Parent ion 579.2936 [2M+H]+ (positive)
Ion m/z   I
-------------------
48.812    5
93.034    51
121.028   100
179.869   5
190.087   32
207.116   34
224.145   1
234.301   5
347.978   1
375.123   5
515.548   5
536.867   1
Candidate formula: C15H19N3O3
Elemental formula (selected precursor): C30H39N6O6+
Annotate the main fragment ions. 190.087 C11H12NO2+, 121.028 C7H5O2+, 93.034 C6H5O+
What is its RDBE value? 8
Functional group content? amide; phenol; urea; benzene ring; piperazine
Can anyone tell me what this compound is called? N-cyclopropyl-4-(3-hydroxybenzoyl)piperazine-1-carboxamide
Best-matching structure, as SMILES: O=C(NC1CC1)N1CCN(C(=O)c2cccc(O)c2)CC1
Instrument: Bruker timsTOF Pro 2
Energy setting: 60 eV
CCS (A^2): 223.6
